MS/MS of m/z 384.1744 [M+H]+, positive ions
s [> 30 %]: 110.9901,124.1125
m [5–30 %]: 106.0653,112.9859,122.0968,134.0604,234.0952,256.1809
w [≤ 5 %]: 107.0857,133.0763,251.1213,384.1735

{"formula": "C21H25N3O2S", "fragments": "256.1809 C16H22N3+; 234.0952 C13H16NOS+; 134.0604 C8H8NO+; 133.0763 C8H9N2+; 124.1125 C8H14N+; 122.0968 C8H12N+; 110.9901 C5H3OS+; 106.0653 C7H8N+", "rdbe": "11", "smiles": "O=C(CCc1cccnc1)NC1(C2CCCN(C(=O)c3ccsc3)C2)CC1", "instrument": "Bruker timsTOF Pro 2", "collision_energy": "40 eV", "ccs": "189.7"}
